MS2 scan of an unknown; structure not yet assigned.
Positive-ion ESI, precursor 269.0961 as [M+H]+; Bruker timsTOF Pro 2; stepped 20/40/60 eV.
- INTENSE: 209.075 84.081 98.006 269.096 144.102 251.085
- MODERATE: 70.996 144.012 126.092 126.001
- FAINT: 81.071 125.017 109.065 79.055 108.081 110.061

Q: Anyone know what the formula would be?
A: C12H16N2O3S
Q: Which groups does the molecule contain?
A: carboxylic acid, amide, piperidine, thiazole
Q: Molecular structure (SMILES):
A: O=C(O)CC1CCCCN1C(=O)Cc1cscn1
Q: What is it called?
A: 2-{1-[2-(1,3-thiazol-4-yl)acetyl]piperidin-2-yl}acetic acid
